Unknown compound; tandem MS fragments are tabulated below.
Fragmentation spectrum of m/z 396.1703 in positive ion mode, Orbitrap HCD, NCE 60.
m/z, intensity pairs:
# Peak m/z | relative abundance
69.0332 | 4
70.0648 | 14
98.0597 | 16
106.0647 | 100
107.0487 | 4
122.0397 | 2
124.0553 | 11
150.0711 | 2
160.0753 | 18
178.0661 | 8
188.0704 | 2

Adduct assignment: [M+H]+
MolecularFormula: C22H22FN3O3
Enter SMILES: O=C(Nc1ccc(CN2CCCC2=O)cc1)C1CC(=O)N(c2ccccc2F)C1
